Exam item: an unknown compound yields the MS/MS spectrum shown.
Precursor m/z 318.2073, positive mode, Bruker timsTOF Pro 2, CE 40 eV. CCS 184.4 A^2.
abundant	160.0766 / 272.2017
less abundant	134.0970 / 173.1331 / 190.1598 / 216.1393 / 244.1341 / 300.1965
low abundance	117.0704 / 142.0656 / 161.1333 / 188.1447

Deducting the [M+H]+ adduct from the precursor gives 318.2073 - 1.0073 = 317.2000 Da.
Against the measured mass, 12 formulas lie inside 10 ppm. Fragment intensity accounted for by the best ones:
C19H27NO3 +2.9 ppm, 100%
C9H25F2N7O3 +4.2 ppm, 84%
C12H24FN7O2 +7.8 ppm, 83%
C19H27NO3 is favoured by the fragmentation data (+2.9 ppm; RDBE 7).
Reading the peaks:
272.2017 C18H26NO+, loss of formic acid (or H2O + CO) (CH2O2)
216.1393 C14H18NO+, loss of C5H10O2
190.1598 C13H20N+, loss of C6H8O3
160.0766 C10H10NO+, loss of C9H18O2
134.0970 C9H12N+, loss of C10H16O3
Suggested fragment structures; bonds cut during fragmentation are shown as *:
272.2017 *CC(C)CC(=O)N1CCc2ccc(C(C)(C)C)cc2C1
216.1393 *C(=O)N1CCc2ccc(C(C)(C)C)cc2C1
190.1598 *N1CCc2ccc(C(C)(C)C)cc2C1
160.0766 *C(=O)N1CCc2ccc(*)cc2C1
Correct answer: c12ccc(C(C)(C)C)cc1CN(C(=O)CC(C)CC(=O)O)CC2 with formula C19H27NO3
